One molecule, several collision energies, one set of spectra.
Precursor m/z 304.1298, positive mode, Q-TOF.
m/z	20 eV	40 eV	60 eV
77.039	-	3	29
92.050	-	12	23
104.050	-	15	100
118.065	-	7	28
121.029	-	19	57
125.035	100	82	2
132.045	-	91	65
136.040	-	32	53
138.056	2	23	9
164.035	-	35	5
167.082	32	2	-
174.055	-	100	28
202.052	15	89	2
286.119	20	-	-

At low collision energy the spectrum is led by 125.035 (C5H5N2O2+); at high energy, 104.050 (C7H6N+) takes over.
1. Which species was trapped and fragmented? [M+H]+
2. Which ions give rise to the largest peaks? 286.119 C15H16N3O3+; 174.055 C10H8NO2+; 167.082 C8H11N2O2+; 164.035 C8H6NO3+; 138.056 C7H8NO2+; 136.040 C7H6NO2+; 132.045 C8H6NO+; 125.035 C5H5N2O2+
3. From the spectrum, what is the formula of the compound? C15H17N3O4
4. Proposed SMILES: CC(C)c1noc(CCC(=O)Nc2cccc(C(=O)O)c2)n1
